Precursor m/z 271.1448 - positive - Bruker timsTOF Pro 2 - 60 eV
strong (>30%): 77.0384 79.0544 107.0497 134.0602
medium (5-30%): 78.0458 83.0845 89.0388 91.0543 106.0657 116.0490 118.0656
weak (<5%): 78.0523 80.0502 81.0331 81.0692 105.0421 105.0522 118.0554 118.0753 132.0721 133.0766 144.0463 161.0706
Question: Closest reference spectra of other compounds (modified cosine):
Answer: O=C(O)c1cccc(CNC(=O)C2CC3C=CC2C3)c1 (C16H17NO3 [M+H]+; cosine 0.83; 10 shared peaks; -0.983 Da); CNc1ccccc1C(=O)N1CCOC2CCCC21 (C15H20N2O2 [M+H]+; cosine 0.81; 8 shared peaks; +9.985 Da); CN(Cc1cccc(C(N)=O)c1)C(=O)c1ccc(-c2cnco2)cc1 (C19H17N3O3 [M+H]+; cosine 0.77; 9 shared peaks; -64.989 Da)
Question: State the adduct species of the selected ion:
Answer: [M+H-CH3OH]+
Question: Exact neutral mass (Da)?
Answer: 302.1630
Question: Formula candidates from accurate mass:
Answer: C8H24FN6O3P (+1.9 ppm), C17H22N2O3 (+2.3 ppm), C10H19FN8O2 (+7.4 ppm), C12H20F2N6O (-9.7 ppm); 21 CHNOPSFCl formulas within 10 ppm
Question: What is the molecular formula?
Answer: C17H22N2O3
Question: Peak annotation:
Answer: 134.0602 C8H8NO+, 107.0497 C7H7O+, 91.0543 C7H7+, 79.0544 C6H7+, 77.0384 C6H5+
Question: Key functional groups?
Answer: methoxy; benzene ring
Question: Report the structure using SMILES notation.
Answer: COc1cc(C)ccc1OCc1noc(C2CCCCC2)n1
